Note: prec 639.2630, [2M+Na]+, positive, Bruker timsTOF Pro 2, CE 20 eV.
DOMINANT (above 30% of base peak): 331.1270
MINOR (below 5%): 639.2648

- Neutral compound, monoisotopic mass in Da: 308.1372
- Give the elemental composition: C15H20N2O5
